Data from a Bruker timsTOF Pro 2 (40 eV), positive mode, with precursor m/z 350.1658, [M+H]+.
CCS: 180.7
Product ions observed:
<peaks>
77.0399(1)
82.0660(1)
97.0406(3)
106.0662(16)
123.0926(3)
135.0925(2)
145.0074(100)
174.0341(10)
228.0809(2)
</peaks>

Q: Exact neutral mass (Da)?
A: 349.1572
Q: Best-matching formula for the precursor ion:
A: C16H24N5O2S+
Q: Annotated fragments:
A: 145.0074 C4H5N2O2S+; 106.0662 C7H8N+
Q: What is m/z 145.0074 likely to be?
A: C4H5N2O2S+
Q: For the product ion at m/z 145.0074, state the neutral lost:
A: C12H19N3
Q: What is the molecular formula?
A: C16H23N5O2S
Q: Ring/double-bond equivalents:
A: 8
Q: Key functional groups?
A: secondary amine; sulfonamide; pyridine; piperidine; pyrazole
Q: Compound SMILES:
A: Cc1ccc(CNC2CCN(S(=O)(=O)c3cnn(C)c3)CC2)nc1
